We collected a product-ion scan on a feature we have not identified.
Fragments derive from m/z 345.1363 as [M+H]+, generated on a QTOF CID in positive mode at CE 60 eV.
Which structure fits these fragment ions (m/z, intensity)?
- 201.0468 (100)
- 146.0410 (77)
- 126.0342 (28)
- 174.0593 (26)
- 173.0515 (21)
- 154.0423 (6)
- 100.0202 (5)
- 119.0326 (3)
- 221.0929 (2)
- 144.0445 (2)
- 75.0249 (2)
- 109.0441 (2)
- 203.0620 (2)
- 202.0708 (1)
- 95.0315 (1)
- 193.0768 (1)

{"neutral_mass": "344.1285", "fragments": "201.0468 C11H6FN2O+; 174.0593 C10H7FN2+; 146.0410 C9H5FN+", "formula": "C17H17FN4O3", "smiles": "COC1CC(C(N)=O)N(C(=O)c2ccc(-c3cncnc3)cc2F)C1"}
